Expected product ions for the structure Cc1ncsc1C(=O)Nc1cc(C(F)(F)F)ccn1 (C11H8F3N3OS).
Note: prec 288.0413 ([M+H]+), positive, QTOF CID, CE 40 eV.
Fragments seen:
LARGE, above 30% of base peak: 100.022; 126.002 [C5H4NOS+] | MEDIUM, 5-30%: 70.995; 73.011; 98.007; 127.998; 146.022 [C6H3F3N+]; 189.028 [C7H4F3N2O+]
CCS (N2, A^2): 158.4
